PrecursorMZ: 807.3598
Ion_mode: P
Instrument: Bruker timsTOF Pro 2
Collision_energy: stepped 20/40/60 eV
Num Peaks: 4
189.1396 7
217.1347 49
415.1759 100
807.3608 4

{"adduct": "[2M+Na]+", "formula": "C22H24N4O3", "fragments": "217.1347 C13H17N2O+; 189.1396 C12H17N2+", "groups": "lactam; methoxy; tertiary amine; benzene ring", "smiles": "c1cccc(CN2CCC(N(C)Cc3noc(-c4ccc(OC)cc4)n3)C2=O)c1", "name": "1-benzyl-3-({[5-(4-methoxyphenyl)-1,2,4-oxadiazol-3-yl]methyl}(methyl)amino)pyrrolidin-2-one"}
